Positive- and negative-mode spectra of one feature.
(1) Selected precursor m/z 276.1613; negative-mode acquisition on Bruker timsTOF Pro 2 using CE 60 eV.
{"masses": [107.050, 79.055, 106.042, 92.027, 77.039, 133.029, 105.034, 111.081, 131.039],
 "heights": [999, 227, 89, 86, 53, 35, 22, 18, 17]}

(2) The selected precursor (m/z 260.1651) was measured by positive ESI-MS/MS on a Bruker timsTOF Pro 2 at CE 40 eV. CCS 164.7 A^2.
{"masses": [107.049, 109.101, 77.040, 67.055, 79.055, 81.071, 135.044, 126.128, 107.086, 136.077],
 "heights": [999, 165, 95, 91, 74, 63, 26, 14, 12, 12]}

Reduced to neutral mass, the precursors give 277.1686 from 276.1613 as [M-H]-, 277.1684 from 260.1651 as [M+H-H2O]+.
1. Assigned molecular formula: C16H23NO3
2. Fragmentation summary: from the [M-H]- precursor, 107.050 C7H7O-; 106.042 C7H6O-; 92.027 C6H4O-; 79.055 C6H7-; 77.039 C6H5-
3. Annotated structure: CC(O)(CNC(=O)Cc1cccc(O)c1)C1CCCC1
